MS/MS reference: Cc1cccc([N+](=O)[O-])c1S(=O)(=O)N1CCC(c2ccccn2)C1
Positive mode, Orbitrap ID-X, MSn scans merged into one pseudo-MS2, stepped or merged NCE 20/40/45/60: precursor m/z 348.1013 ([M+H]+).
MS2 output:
- HIGH: 106.0649 [C7H8N+], 118.0650 [C8H8N+], 147.0915 [C9H11N2+], 348.1010 [C16H18N3O4S+]
- MID: 51.0229 [C4H3+], 78.0338 [C5H4N+], 96.0443 [C5H6NO+], 117.0572 [C8H7N+]
